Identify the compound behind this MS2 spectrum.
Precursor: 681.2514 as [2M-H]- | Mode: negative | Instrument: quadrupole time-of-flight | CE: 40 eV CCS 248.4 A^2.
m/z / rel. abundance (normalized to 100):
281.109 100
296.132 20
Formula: C16H23NO5S
Smiles: COc1ccc(CC(=O)O)cc1S(=O)(=O)N1CCCC1C(C)C
